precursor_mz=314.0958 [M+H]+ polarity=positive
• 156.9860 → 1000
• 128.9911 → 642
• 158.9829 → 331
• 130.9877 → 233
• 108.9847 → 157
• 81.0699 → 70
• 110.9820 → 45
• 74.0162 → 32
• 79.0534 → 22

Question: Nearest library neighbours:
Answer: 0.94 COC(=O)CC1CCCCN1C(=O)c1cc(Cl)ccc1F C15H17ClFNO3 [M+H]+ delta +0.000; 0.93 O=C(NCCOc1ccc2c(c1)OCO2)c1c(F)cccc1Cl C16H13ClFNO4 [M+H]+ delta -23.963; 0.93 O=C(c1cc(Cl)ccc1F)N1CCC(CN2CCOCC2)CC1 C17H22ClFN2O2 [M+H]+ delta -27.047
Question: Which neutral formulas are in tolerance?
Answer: C8H17ClFN7OS (-0.8 ppm), C15H17ClFNO3 (+1.4 ppm), C11H10F3N7O (-4.4 ppm), C10H17ClF5NO2 (+5.5 ppm), C14H14F3N3S (+7.9 ppm); 53 CHNOPSFCl formulas within 10 ppm
Question: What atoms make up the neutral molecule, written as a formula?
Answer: C15H17ClFNO3
Question: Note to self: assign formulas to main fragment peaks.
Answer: 156.9860 C7H3ClFO+, 128.9911 C6H3ClF+, 81.0699 C6H9+
Question: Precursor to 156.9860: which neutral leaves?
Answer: C8H15NO2
Question: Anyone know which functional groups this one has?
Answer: ester; amide; methoxy; benzene ring; aryl fluoride; aryl chloride
Question: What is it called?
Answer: methyl 1-(2-chloro-6-fluorobenzamido)cyclohexane-1-carboxylate
Question: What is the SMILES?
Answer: COC(=O)C1(NC(=O)c2c(F)cccc2Cl)CCCCC1
Question: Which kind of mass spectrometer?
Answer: Bruker timsTOF Pro 2
Question: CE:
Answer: 60 eV
Question: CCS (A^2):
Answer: 163.8
